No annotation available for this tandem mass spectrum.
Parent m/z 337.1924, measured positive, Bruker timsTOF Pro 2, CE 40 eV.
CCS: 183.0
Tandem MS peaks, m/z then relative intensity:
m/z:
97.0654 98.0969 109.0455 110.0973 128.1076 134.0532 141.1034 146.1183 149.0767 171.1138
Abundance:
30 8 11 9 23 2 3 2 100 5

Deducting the [M+H]+ adduct from the precursor gives 337.1924 - 1.0073 = 336.1851 Da.
For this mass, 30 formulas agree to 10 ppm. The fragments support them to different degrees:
C18H25FN2O3 +0.6 ppm, 100%
C12H26FN6O2P +3.7 ppm, 47%
C11H22F2N8O2 +5.2 ppm, 48%
C16H22F2N6 -6.8 ppm, 67%
C14H21FN8O +8.6 ppm, 96%
With C18H25FN2O3, the peak at m/z 171.1138 becomes C8H15N2O2+; with C14H21FN8O it stays unassigned.
Final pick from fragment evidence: C18H25FN2O3, at +0.6 ppm, RDBE 7.
Main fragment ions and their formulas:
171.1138 C8H15N2O2+, loss of C10H11FO
149.0767 C10H10F+, loss of C8H16N2O3
141.1034 C7H13N2O+, loss of C11H13FO2
128.1076 C7H14NO+, loss of C11H12FNO2
110.0973 C7H12N+, loss of C11H14FNO3
109.0455 C7H6F+, loss of C11H20N2O3; fluorobenzyl
98.0969 C6H12N+, loss of C12H14FNO3
97.0654 C6H9O+, loss of C12H17FN2O2
Fragment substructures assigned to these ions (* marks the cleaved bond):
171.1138 *NC(=O)N(C)CC1(*)CCOCC1
149.0767 *C1CCCc2cc(F)ccc21
128.1076 *N(C)CC1(*)CCOCC1
109.0455 *Cc1cc(F)ccc1*
On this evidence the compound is 1-(6-fluoro-1,2,3,4-tetrahydronaphthalen-1-yl)-3-[(4-hydroxyoxan-4-yl)methyl]-3-methylurea (C18H25FN2O3), SMILES CN(CC1(O)CCOCC1)C(=O)NC1CCCc2cc(F)ccc21.
